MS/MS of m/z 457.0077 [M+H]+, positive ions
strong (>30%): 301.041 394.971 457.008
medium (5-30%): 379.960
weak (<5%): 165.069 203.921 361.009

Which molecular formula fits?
C17H15BrClFN4O3
Looking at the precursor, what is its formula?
C17H16BrClFN4O3+
Fragment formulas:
394.971 C15H10BrClFN4O+; 379.960 C15H9BrClFN3O+; 361.009 C15H11BrFN4O+
Into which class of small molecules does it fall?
Benzimidazoles
functional_groups:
amide, alcohol, aniline nitrogen, benzene ring, imidazole, aryl fluoride, aryl chloride
Identity:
Selumetinib
Suggested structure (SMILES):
Cn1cnc2c(F)c(Nc3ccc(Br)cc3Cl)c(C(=O)NOCCO)cc21
Instrument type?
Orbitrap ID-X
Energy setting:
NCE 20
